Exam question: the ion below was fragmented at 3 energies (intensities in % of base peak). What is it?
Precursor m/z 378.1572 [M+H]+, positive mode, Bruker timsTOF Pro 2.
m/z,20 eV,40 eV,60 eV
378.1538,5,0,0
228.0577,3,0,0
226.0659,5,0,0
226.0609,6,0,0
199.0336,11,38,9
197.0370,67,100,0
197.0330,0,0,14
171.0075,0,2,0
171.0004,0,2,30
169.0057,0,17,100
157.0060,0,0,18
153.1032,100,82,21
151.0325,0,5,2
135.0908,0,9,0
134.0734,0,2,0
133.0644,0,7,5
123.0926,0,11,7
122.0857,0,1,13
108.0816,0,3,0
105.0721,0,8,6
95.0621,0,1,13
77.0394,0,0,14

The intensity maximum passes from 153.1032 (C8H13N2O+) at low energy to 169.0057 (C8H6ClO2+) at high energy.
FRAGMENTS: 197.0370 C10H10ClO2+; 169.0057 C8H6ClO2+; 157.0060 C7H6ClO2+; 153.1032 C8H13N2O+; 123.0926 C7H11N2+; 122.0857 C7H10N2+; 95.0621 C5H7N2+; 77.0394 C6H5+
FORMULA: C19H24ClN3O3
SMILES: Cn1cc(C2OCCC2CNCc2cc(Cl)c3c(c2)OCCCO3)cn1
